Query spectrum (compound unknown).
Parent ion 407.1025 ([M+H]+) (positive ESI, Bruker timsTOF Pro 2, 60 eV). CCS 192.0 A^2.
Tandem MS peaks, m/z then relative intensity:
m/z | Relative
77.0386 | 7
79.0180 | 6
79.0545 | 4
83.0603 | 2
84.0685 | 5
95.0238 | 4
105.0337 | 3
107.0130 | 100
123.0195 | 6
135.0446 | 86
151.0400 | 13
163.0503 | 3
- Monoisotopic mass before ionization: 406.0947
- Formula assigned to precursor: C17H19N4O6S+
- Fragment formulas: 135.0446 C8H7O2+, 123.0195 C5H3N2O2+, 107.0130 C6H3O2+, 79.0180 C5H3O+, 77.0386 C6H5+
- Suggest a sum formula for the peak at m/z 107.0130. C6H3O2+
- Loss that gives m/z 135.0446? C9H12N4O4S
- Which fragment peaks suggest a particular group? 77.0386 = phenyl
- Neutral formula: C17H18N4O6S
- DBE: 11
- Please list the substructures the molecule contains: amide, sulfonamide, benzene ring, piperazine
- Best-matching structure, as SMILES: O=C(c1ccc(=O)[nH]n1)N1CCN(S(=O)(=O)c2ccc3c(c2)OCCO3)CC1
